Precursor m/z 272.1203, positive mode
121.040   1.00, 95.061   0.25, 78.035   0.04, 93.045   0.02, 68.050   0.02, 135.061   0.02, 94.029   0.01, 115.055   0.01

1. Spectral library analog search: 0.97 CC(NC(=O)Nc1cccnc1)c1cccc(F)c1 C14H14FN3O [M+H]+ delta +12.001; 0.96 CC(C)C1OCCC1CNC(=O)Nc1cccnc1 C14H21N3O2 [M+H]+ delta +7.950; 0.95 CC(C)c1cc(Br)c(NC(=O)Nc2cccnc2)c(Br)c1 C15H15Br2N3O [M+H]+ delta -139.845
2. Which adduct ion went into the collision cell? [M+H]+
3. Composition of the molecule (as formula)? C15H14FN3O
4. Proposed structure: O=C(Nc1cccnc1)NC1(c2cccc(F)c2)CC1
5. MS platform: Bruker timsTOF Pro 2
6. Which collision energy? 40 eV
7. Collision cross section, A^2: 165.5
